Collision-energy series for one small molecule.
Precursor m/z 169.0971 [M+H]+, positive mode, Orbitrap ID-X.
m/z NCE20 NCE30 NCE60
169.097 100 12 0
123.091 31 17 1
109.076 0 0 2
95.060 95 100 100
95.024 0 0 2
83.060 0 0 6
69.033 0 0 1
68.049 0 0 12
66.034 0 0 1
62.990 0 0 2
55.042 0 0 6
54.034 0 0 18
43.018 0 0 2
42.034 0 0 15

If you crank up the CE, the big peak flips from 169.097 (C8H13N2O2+) to 95.060 (C5H7N2+).
FRAGMENTS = 123.091 C7H11N2+, 95.060 C5H7N2+
FORMULA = C8H12N2O2
SMILES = CC(Cc1cnn(C)c1)C(=O)O
